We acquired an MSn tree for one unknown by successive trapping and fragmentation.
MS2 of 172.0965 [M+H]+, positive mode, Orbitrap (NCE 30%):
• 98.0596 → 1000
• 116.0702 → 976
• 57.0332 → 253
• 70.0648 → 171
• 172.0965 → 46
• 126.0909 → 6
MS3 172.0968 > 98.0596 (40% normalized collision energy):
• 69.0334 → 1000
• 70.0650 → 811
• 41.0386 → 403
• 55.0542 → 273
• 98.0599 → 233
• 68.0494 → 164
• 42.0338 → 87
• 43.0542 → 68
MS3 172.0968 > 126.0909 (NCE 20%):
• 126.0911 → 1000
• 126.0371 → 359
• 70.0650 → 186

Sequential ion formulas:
C8H14NO3+ -(C3H6O2)-> C5H8NO+
C8H14NO3+ -(CH2O2)-> C7H12NO+
1. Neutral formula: C8H13NO3
2. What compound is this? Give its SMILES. C(=O)(CC)N1CCC(C(=O)O)C1
